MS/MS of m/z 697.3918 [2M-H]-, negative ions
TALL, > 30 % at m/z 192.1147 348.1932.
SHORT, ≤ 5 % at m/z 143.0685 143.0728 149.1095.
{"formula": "C18H27N3O4", "smiles": "CCCn1ncc(C(=O)NCC(C(=O)O)C2CCOCC2)c1C1CC1", "instrument": "Bruker timsTOF Pro 2", "collision_energy": "60 eV", "ccs": "258.8"}
